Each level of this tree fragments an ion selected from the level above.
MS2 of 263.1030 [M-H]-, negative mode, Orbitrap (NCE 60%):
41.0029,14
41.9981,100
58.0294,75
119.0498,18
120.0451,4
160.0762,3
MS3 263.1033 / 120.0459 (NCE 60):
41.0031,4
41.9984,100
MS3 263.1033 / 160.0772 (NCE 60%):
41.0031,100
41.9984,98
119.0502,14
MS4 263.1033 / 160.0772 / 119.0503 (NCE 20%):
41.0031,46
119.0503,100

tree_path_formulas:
C13H15N2O4-, minus C6H9NO3 gives C7H6NO-
C13H15N2O4-, minus C3H5NO3 gives C10H10NO-, minus C2H3N gives C8H7O-
State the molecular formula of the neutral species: C13H16N2O4. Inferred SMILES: CC(C)(CC(N)=O)NC(=O)c1ccc(C(=O)O)cc1. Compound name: 4-[(1-carbamoyl-2-methylpropan-2-yl)carbamoyl]benzoic acid.
